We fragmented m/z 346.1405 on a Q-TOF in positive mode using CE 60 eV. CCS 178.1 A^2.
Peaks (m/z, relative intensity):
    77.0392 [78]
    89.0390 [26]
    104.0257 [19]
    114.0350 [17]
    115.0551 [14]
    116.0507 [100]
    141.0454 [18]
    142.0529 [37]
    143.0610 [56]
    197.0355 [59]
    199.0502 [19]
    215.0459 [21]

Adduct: [M+H]+
Neutral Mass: 345.1325
Precursor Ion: C17H20N3O5+
Formula: C17H19N3O5
Smiles: COCC1CN(C(=O)c2cc(C(=O)O)nn2-c2ccccc2)CCO1
Name: 5-[2-(methoxymethyl)morpholine-4-carbonyl]-1-phenyl-1H-pyrazole-3-carboxylic acid
